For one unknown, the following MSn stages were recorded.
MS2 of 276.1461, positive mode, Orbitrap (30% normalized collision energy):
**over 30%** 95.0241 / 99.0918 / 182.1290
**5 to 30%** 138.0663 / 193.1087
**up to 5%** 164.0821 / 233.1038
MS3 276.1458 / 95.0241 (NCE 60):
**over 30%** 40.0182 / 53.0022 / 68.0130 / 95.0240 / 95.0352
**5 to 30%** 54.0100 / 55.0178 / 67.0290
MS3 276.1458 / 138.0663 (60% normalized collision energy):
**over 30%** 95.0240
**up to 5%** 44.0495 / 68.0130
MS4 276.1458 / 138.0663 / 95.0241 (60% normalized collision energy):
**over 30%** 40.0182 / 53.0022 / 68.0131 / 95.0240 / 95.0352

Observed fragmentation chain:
C13H18N5O2+, minus C9H15N3O gives C4H3N2O+
C13H18N5O2+, minus C7H10N2O gives C6H8N3O+, minus C2H5N gives C4H3N2O+
Question: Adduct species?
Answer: [M+H]+
Question: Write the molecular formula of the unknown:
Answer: C13H17N5O2
Question: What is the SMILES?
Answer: c1n[nH]cc1C(=O)N1CCN(Cc2cc(C)on2)CC1
